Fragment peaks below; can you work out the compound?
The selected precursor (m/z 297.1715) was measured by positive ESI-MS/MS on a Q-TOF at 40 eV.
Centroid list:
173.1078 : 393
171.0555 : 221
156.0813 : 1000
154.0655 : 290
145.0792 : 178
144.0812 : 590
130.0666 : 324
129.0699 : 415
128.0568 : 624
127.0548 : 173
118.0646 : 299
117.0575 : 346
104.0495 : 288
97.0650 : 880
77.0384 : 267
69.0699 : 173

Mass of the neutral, [M+H]+ basis: 297.1715 - 1.0073 = 296.1642 Da
20 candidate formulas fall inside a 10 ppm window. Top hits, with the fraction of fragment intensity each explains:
C17H20N4O +1.7 ppm, 88%
C15H25N2O2P -3.9 ppm, 64%
C10H17FN10 +6.9 ppm, 84%
C14H24N4OS -9.7 ppm, 64%
With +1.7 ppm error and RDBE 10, C17H20N4O fits the fragments better than the alternatives.
What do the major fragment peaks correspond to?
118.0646 C8H8N+, loss of C9H13N3O
117.0575 C8H7N+, loss of C9H14N3O
104.0495 C7H6N+, loss of C10H15N3O
97.0650 C6H9O+, loss of C11H12N4
77.0384 C6H5+, loss of C11H16N4O; phenyl
Substructures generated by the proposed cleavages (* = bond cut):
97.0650 *C(=O)C1CC1(C)C
77.0384 *c1ccccc1
The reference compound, CC1(C)CC1C(=O)N1CCc2c(nnn2-c2ccccc2)C1, has the formula C17H20N4O.
